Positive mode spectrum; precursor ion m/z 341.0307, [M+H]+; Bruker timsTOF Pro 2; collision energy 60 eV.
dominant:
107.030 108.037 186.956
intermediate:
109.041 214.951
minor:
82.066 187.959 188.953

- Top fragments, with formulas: 214.951 C8H5BrFO+, 186.956 C7H5BrF+, 108.037 C7H5F+, 107.030 C7H4F+, 82.066 C5H8N+
- Assign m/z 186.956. C7H5BrF+
- Which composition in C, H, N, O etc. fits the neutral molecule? C14H14BrFN2O2
- Substructures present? amide; benzene ring; aryl fluoride; aryl bromide
- Structure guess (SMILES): CCc1nc(CNC(=O)c2cc(F)cc(Br)c2C)co1
- Putative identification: 3-bromo-N-[(2-ethyl-1,3-oxazol-4-yl)methyl]-5-fluoro-2-methylbenzamide
